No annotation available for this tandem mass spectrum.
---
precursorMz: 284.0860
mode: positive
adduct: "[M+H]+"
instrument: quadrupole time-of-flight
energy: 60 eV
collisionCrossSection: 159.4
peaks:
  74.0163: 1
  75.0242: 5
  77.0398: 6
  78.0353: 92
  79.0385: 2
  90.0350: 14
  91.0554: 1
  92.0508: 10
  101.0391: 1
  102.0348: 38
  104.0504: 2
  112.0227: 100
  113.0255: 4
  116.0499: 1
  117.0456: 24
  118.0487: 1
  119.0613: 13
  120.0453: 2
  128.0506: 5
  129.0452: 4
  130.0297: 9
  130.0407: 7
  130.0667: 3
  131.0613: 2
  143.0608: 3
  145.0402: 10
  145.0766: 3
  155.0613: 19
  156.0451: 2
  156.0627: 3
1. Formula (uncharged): C15H13N3OS
2. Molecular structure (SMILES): N#Cc1ccccc1NC(=O)CCSc1ccccn1
3. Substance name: N-(2-cyanophenyl)-3-(pyridin-2-ylsulfanyl)propanamide
